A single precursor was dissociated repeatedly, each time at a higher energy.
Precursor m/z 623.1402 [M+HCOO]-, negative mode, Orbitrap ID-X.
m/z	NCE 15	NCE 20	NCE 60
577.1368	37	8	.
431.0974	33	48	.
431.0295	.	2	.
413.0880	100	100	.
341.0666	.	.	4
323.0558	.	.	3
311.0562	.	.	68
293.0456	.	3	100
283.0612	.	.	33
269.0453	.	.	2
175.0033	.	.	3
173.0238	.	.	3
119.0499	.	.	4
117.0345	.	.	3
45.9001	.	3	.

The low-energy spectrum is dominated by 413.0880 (C21H17O9-), the high-energy spectrum by 293.0456 (C17H9O5-).
FRAGMENTS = 577.1368 C30H25O12-; 431.0974 C21H19O10-; 413.0880 C21H17O9-; 311.0562 C17H11O6-; 293.0456 C17H9O5-; 283.0612 C16H11O5-
FORMULA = C30H26O12
CLASS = Phenylpropanoids and polyketides > Flavonoids
NP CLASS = Shikimates and Phenylpropanoids; Flavonoids; Flavones
SMILES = O=C(C=Cc1ccc(O)cc1)OC1C(c2c(O)cc(O)c3c(=O)cc(-c4ccc(O)cc4)oc23)OC(CO)C(O)C1O
NAME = Vitexin 2''-O-p-coumarate
